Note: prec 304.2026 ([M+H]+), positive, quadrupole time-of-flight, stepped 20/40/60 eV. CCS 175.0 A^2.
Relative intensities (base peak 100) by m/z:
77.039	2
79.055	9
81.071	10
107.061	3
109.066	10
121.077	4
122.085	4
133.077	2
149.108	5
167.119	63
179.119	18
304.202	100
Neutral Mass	303.1947
Precursor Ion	C17H26N3O2+
Fragments	179.119 C10H15N2O+, 167.119 C9H15N2O+, 109.066 C7H9O+
Formula	C17H25N3O2
Rdbe	7
Groups	amide; imidazole
Smiles	CC(C(=O)NCC1CCCOC1c1nccn1C)=C1CCC1
Name	2-cyclobutylidene-N-{[(2R,3S)-2-(1-methyl-1H-imidazol-2-yl)oxan-3-yl]methyl}propanamide
